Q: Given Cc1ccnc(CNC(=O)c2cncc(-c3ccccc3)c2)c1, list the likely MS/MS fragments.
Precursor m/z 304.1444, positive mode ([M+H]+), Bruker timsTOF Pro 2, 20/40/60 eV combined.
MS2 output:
304.1452=777
286.1344=278
182.0606=339
154.0656=1000
127.0546=864
106.0654=405
77.0385=144
